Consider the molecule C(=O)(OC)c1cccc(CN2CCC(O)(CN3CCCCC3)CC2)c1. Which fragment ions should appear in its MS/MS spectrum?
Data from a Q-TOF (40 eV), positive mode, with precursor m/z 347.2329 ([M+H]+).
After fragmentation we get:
+++ [> 30 %]: 149.0606, 152.1443, 262.1443
++ [5–30 %]: 96.0815, 119.0500, 150.1287, 180.1625, 244.1333, 246.1487
+ [≤ 5 %]: 82.0652, 84.0810, 91.0546, 95.0737, 98.0974, 124.1130, 165.1395, 182.1544, 192.1029, 232.1334
Collision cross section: 183.4
